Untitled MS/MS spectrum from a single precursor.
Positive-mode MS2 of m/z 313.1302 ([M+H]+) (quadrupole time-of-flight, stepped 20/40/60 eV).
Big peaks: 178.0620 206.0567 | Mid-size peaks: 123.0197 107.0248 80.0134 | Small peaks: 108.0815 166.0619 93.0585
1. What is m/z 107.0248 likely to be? C5H3N2O+
2. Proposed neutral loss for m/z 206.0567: C7H9N
3. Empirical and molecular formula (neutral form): C16H16N4O3
4. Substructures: amide; nitrile; benzene ring; pyrimidine
5. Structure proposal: CCn1cc(C#N)c(=O)n(CC(=O)N(C)c2ccccc2)c1=O
6. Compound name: 2-(5-cyano-3-ethyl-2,6-dioxo-1,2,3,6-tetrahydropyrimidin-1-yl)-N-methyl-N-phenylacetamide
